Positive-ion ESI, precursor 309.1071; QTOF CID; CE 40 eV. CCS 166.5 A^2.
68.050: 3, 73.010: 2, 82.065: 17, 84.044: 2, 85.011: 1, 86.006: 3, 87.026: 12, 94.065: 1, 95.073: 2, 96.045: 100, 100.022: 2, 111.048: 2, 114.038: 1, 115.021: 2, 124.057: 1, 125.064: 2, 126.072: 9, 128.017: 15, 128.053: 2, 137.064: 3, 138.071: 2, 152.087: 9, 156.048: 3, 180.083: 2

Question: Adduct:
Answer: [M+H]+
Question: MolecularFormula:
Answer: C15H17FN2O2S
Question: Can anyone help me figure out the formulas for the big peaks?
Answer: 128.017 C5H6NOS+, 96.045 C5H6NO+, 87.026 C4H7S+
Question: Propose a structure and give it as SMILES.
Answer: Cc1cc(CSC(C)C(=O)Nc2ccc(C)c(F)c2)on1
